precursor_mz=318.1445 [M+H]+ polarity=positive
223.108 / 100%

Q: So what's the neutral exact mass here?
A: 317.1376
Q: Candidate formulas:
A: C14H21F2N3OS (-0.4 ppm), C16H19N3O4 (-1.0 ppm), C8H21ClFN7O3 (-2.0 ppm), C9H25ClN5O3P (-3.6 ppm), C9H16F5N7 (-4.8 ppm); 19 CHNOPSFCl formulas within 5 ppm
Q: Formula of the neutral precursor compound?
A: C16H19N3O4
Q: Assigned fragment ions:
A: 223.108 C11H15N2O3+
Q: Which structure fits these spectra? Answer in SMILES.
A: N1(C(=O)c2cc(C)on2)CC(OC)CC1COc1cccnc1
Q: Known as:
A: 3-{[(2S,4R)-4-methoxy-1-(5-methyl-1,2-oxazole-3-carbonyl)pyrrolidin-2-yl]methoxy}pyridine
Q: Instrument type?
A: Orbitrap ID-X
Q: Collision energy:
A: 20% (normalized)
